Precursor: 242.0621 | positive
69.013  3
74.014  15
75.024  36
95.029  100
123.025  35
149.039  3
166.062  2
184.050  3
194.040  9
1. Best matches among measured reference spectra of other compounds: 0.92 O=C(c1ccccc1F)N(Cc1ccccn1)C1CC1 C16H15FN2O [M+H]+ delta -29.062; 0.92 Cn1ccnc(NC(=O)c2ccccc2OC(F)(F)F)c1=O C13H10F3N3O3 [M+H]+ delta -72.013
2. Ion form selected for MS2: [M+H-H2O]+
3. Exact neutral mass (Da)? 259.0645
4. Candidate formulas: C7H16ClFN3O2P (+0.5 ppm), C14H10FNO3 (+3.5 ppm), C10H9N7S (+5.3 ppm), C6H15ClFN5OS (-6.2 ppm), C8H11FN5O2P (+7.5 ppm); 29 CHNOPSFCl formulas within 10 ppm
5. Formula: C14H10FNO3
6. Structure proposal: O=C(O)c1cccc(NC(=O)c2ccc(F)cc2)c1
7. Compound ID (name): 3-(4-fluorobenzamido)benzoic acid
8. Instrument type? Bruker timsTOF Pro 2
9. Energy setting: 60 eV
10. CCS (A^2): 152.8
